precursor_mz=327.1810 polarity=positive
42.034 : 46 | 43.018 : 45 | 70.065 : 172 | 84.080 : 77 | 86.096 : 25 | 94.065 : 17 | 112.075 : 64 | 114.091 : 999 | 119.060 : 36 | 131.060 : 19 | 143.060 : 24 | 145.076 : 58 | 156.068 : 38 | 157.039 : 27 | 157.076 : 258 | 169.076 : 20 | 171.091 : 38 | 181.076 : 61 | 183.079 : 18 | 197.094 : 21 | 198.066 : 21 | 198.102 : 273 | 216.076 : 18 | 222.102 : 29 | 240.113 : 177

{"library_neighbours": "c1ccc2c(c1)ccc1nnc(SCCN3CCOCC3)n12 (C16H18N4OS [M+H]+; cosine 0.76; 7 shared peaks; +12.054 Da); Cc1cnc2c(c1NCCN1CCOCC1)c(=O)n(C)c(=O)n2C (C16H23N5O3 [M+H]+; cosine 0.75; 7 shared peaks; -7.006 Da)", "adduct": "[M+H]+", "formula": "C18H22N4O2", "fragments": "240.113 C14H14N3O+, 198.102 C12H12N3+, 114.091 C6H12NO+, 84.080 C5H10N+, 70.065 C4H8N+", "neutral_losses": "C4H9NO (morpholine) to 240.113", "groups": "ketone; tertiary amine; benzene ring; morpholine; imidazole; pyrazole", "smiles": "CC(=O)c1c(C)nn2c3ccccc3n(CCN3CCOCC3)c12", "name": "1-[2-methyl-4-(2-morpholin-4-ylethyl)-4H-pyrazolo[1,5-a]benzimidazol-3-yl]ethanone", "instrument": "Orbitrap ID-X", "collision_energy": "NCE 60%"}
